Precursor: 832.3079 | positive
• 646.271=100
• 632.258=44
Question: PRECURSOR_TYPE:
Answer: [M]+
Question: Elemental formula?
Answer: C47H50N3O7S2+
Question: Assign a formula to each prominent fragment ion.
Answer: 632.258 C38H38N3O4S+
Question: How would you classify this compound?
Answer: Benzene and substituted derivatives
Question: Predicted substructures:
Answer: aniline nitrogen, sulfonic acid, benzene ring
Question: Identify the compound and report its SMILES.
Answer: CCOc1ccc(Nc2ccc(C(=C3C=CC(=[N+](CC)Cc4cccc(S(=O)(=O)O)c4)C=C3C)c3ccc(N(CC)Cc4cccc(S(=O)(=O)O)c4)cc3C)cc2)cc1
Question: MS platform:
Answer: Orbitrap ID-X
Question: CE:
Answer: NCE 45
